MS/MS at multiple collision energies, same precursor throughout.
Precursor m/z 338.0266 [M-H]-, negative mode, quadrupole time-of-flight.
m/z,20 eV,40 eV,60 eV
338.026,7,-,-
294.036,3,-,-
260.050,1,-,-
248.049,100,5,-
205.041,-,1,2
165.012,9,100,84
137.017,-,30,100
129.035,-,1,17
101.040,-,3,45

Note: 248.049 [C13H11ClNO2-] is the top peak at low CE, replaced by 137.017 [C8H6Cl-] once the energy is high.
FRAGMENTS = 248.049 C13H11ClNO2-; 165.012 C9H6ClO-; 137.017 C8H6Cl-; 129.035 C9H5O-; 101.040 C8H5-
FORMULA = C15H14ClNO4S
SMILES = Cc1c(C(=O)NC2(C(=O)O)CCSC2)oc2ccc(Cl)cc12
